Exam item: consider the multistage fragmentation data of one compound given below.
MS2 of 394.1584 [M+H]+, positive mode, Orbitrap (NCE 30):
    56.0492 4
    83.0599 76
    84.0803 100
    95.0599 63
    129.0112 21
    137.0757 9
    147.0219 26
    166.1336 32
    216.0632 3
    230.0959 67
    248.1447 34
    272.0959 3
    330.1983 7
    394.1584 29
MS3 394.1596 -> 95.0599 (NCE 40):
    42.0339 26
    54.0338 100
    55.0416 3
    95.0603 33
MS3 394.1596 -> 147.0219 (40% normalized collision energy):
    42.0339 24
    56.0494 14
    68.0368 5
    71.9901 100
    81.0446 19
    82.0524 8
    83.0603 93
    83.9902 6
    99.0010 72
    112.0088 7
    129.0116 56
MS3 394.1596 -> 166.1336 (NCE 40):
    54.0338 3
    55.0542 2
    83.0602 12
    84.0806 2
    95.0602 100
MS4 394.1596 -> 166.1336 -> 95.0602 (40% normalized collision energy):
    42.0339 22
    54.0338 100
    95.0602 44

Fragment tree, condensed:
C19H25FN3O3S+ -(C15H18FNO)-> C4H7N2O2S+
Formula:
C19H24FN3O3S
Any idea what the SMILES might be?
Cc1cc(CCC(=O)N2CCC(S(=O)(=O)c3nccn3C)CC2)ccc1F
